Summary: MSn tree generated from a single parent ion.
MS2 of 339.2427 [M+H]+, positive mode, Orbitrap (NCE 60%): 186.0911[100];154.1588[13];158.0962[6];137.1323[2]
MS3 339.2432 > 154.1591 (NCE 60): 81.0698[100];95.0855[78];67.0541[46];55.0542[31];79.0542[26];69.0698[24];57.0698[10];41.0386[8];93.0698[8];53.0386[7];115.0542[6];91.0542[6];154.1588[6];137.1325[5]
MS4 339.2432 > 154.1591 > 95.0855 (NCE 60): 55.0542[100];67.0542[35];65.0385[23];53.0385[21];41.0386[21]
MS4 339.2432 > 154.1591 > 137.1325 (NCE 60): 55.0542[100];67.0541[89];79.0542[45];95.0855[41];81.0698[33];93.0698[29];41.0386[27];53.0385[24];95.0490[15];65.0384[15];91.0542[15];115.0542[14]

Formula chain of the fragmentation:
C22H31N2O+ -(C12H11NO)-> C10H20N+ -(C3H9N)-> C7H11+
C22H31N2O+ -(C12H11NO)-> C10H20N+ -(H3N)-> C10H17+
What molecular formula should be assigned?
C22H30N2O
Resolved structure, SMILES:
Cc1[nH]c2c(C)cccc2c(=O)c1CN1CC2(C)CC1CC(C)(C)C2
